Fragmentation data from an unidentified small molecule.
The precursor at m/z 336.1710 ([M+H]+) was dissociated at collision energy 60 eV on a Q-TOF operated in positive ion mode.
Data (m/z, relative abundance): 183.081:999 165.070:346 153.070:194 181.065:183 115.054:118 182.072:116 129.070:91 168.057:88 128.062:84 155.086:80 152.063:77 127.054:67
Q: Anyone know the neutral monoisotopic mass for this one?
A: 335.1634
Q: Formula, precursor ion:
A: C20H22N3O2+
Q: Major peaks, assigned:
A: 183.081 C13H11O+, 165.070 C13H9+, 153.070 C12H9+
Q: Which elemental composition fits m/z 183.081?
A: C13H11O+
Q: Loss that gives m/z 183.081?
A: C7H11N3O
Q: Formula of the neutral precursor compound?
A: C20H21N3O2
Q: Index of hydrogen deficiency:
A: 12
Q: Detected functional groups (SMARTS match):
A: amide; phenol; benzene ring; pyrazole
Q: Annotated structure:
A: Cn1cc(CCC(=O)NCc2ccc(-c3ccc(O)cc3)cc2)cn1
